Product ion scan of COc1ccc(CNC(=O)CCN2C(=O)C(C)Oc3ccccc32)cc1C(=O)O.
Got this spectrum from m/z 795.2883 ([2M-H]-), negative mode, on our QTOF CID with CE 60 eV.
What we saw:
- large: 162.0559
- medium: 353.1494, 178.0872, 134.0615
- small: 325.1554
